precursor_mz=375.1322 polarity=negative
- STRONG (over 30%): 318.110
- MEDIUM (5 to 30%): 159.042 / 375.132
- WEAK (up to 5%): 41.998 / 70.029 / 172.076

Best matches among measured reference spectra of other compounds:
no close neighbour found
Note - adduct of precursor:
[M-H]-
Candidate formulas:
C20H19F3N2O2 (-1.0 ppm), C16H28Cl2F2O3 (+3.0 ppm), C15H28ClF2O4P (+3.4 ppm), C15H22F6N2S (-3.5 ppm); 55 CHNOPSFCl formulas within 5 ppm
Top-ranked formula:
C20H19F3N2O2
Annotation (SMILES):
CNC(=O)C(NC(=O)C1CC1c1ccc(C(F)(F)F)cc1)c1ccccc1
Instrument:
Orbitrap ID-X
Collision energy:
NCE 20%
